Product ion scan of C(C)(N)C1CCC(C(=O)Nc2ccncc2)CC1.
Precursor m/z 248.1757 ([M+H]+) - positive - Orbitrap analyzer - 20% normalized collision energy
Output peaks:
* 95.0601  66
* 96.0442  9
* 231.1498  33
* 248.1762  100
